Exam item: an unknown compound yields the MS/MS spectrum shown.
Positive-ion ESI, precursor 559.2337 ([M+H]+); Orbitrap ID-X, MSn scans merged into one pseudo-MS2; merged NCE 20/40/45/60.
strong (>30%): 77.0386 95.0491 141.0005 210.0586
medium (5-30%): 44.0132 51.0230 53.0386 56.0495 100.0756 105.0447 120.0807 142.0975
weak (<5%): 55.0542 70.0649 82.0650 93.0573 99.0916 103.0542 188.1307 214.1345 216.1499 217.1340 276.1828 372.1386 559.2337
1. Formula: C26H34N6O6S
2. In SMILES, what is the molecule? NC(N)=NCCCCC(=O)Nc1ccc(CC(NC(=O)C2CCCN2S(=O)(=O)c2ccccc2)C(=O)O)cc1
